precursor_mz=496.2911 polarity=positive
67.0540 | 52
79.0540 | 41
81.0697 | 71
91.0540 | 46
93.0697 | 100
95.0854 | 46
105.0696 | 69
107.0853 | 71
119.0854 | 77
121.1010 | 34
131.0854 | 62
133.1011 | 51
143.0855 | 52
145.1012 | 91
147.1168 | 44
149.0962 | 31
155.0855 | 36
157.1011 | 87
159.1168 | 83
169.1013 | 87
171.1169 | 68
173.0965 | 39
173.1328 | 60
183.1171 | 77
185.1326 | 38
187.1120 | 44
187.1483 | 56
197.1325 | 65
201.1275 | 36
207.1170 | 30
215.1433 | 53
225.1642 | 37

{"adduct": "[M+NH4]+", "neutral_mass": "478.2567", "candidate_formulas": "C22H35ClN8O2 (+0.3 ppm), C29H41Cl2F (+0.7 ppm), C26H38O8 (+1.3 ppm), C18H33F3N10S (+2.1 ppm); 82 CHNOPSFCl formulas within 5 ppm", "formula": "C26H38O8", "fragments": "169.1013 C13H13+; 159.1168 C12H15+; 157.1011 C12H13+; 145.1012 C11H13+; 93.0697 C7H9+", "class": "Naphthopyrans", "smiles": "C1(OC(C)=O)C(OC(=O)C(C)C)C2(C)OC3(CCC2(C)C2CCCC4(CO4)C12C)COC(=O)C3", "instrument": "Orbitrap ID-X", "collision_energy": "NCE 60%"}
